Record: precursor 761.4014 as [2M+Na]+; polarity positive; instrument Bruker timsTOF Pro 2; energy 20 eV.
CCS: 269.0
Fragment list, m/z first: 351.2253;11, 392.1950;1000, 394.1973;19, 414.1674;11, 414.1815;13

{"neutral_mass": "369.2052", "formula": "C21H27N3O3", "fragments": "392.1950 C21H27N3NaO3+", "rdbe": "10"}
